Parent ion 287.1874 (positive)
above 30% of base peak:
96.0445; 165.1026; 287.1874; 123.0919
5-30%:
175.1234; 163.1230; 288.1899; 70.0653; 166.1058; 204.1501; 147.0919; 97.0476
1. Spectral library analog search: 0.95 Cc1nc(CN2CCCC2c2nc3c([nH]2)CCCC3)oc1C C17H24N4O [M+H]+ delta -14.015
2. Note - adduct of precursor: [M+H]+
3. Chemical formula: C16H22N4O
4. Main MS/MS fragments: 204.1501 C12H18N3+, 175.1234 C11H15N2+, 165.1026 C9H13N2O+, 163.1230 C10H15N2+, 147.0919 C9H11N2+, 123.0919 C7H11N2+, 96.0445 C5H6NO+, 70.0653 C4H8N+
5. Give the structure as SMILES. Cc1cnc(CN2CCCC2c2nc3c([nH]2)CCCC3)o1
6. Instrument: Bruker timsTOF Pro 2
7. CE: 20/40/60 eV combined
8. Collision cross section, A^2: 169.7
